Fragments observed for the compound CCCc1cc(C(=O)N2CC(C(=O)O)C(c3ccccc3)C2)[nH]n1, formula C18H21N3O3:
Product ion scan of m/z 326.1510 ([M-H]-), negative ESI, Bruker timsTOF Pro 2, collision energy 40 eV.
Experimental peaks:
109.077 11, 115.055 5, 117.072 100, 134.074 5, 152.083 71, 164.083 25
Ion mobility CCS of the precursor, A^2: 185.2
